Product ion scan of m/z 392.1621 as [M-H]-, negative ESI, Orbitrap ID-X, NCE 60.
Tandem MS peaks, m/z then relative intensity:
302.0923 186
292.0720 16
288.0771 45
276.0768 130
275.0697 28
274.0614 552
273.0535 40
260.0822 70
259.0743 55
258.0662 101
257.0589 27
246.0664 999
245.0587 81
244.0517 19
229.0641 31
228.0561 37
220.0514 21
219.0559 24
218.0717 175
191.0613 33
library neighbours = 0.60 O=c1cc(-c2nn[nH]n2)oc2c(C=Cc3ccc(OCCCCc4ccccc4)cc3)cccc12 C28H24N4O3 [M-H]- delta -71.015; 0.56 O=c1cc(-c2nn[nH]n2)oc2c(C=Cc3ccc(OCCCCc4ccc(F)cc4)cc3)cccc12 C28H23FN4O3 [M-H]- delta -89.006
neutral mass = 393.1689
candidate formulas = C22H23N3O4 (+1.3 ppm), C14H27F4N3O3S (-3.9 ppm), C13H28N7O3PS (-4.6 ppm); 47 CHNOPSFCl formulas within 5 ppm
formula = C22H23N3O4
rdbe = 13
class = Diazanaphthalenes / Benzodiazines
name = Erlotinib
smiles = C#Cc1cccc(Nc2ncnc3cc(OCCOC)c(OCCOC)cc23)c1
